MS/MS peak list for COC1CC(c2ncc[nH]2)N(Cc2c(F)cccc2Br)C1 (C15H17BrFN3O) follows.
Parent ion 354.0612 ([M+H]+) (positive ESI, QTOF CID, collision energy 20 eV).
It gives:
peaks = [
    (69.045, 2),
    (253.998, 8),
    (286.024, 100),
    (354.062, 12)
]
Ion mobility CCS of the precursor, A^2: 163.1
